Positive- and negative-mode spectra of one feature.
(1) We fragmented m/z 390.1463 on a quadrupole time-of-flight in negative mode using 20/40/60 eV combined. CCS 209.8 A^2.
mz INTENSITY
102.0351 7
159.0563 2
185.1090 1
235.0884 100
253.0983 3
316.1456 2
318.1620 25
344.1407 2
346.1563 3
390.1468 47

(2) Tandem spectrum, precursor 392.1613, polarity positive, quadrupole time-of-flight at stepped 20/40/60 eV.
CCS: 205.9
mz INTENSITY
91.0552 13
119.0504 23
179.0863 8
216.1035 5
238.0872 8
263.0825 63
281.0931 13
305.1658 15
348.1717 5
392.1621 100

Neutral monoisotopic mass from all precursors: 391.1536 from 390.1463 as [M-H]-, 391.1540 from 392.1613 as [M+H]+.
Q: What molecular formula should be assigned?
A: C22H21N3O4
Q: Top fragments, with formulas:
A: from the [M-H]- precursor, 346.1563 C21H20N3O2-; 318.1620 C20H20N3O-; 235.0884 C15H11N2O-; 102.0351 C7H4N-
Q: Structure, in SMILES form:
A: Cc1ccc(-c2nnc(-c3ccc(C(=O)N4CCCCC4C(=O)O)cc3)o2)cc1
Q: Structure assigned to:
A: 1-{4-[5-(4-methylphenyl)-1,3,4-oxadiazol-2-yl]benzoyl}piperidine-2-carboxylic acid
